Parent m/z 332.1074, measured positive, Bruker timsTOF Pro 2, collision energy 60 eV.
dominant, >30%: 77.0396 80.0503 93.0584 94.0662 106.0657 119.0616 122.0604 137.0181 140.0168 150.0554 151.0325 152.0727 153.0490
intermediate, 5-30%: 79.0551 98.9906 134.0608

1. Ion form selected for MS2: [M+H]+
2. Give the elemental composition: C16H17N3O3S
3. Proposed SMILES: O=C(c1coc(C2CCOCC2)n1)N1CCSc2ncccc21
